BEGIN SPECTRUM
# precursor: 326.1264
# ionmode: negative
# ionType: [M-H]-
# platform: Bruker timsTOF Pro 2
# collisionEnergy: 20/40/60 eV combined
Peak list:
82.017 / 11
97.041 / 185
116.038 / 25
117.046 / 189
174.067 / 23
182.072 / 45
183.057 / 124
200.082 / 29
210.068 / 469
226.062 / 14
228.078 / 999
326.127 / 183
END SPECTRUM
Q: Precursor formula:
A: C16H16N5O3-
Q: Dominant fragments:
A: 228.078 C12H10N3O2-; 210.068 C12H8N3O-; 117.046 C7H5N2-
Q: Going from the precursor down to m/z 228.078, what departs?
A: C4H6N2O
Q: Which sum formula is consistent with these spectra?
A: C16H17N5O3
Q: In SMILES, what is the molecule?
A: C1C(O)C(Oc2cnn(C)c2)CN1C(=O)c1cccc2cn[nH]c12
